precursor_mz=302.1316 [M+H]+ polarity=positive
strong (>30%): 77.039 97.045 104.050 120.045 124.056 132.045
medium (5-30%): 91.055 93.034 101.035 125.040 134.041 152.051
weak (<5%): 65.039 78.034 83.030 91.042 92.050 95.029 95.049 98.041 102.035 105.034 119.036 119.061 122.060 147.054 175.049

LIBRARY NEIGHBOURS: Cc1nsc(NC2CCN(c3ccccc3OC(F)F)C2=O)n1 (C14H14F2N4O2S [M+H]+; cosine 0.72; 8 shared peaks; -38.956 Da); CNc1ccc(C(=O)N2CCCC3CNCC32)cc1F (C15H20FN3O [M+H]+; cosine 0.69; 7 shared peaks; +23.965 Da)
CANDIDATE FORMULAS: C13H17F2N3O3 (+1.7 ppm), C10H18F3N3O4 (-2.0 ppm), C8H21ClFN7S (-2.8 ppm), C11H22F2NO4P (-3.7 ppm); 31 CHNOPSFCl formulas within 10 ppm
FORMULA: C13H17F2N3O3
PRECURSOR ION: C13H18F2N3O3+
DIAGNOSTIC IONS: 77.039 = phenyl
SMILES: CC(C)NC(=O)NC(=O)CNc1ccccc1OC(F)F
NAME: 1-(2-{[2-(difluoromethoxy)phenyl]amino}acetyl)-3-(propan-2-yl)urea
INSTRUMENT: Bruker timsTOF Pro 2
COLLISION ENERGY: 60 eV
CCS: 168.7
